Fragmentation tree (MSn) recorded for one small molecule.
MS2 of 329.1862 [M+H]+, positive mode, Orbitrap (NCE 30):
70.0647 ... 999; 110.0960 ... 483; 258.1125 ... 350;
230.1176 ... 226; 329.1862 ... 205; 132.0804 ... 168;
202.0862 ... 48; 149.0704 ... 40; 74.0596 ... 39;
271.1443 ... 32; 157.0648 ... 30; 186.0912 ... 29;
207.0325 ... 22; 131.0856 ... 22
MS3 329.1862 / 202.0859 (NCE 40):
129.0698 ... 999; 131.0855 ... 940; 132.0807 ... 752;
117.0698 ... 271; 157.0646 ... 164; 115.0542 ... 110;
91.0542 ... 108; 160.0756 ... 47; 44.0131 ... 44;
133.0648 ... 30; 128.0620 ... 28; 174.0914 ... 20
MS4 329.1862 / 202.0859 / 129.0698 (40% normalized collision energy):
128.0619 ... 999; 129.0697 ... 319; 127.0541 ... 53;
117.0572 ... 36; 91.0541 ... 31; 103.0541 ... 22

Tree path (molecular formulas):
C19H25N2O3+, minus C7H13NO gives C12H12NO2+, minus C2H3NO2 gives C10H9+
Write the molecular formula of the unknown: C19H24N2O3
SMILES: CN(CC(O)CN1C(=O)CC2(CCc3ccccc32)C1=O)C1CC1
